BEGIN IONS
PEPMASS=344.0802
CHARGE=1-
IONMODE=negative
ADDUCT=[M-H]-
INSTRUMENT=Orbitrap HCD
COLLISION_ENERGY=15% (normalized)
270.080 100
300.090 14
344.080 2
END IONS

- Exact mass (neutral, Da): 345.0882
- Formula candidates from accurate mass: C9H17ClF5N3O3 (-1.1 ppm), C14H19NO7S (-2.2 ppm), C17H19Cl2F2N (+3.5 ppm); 41 CHNOPSFCl formulas within 5 ppm
- Which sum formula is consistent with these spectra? C14H19NO7S
- SMILES: COc1cc(S(=O)(=O)NC2CCCOC2)cc(C(=O)O)c1OC
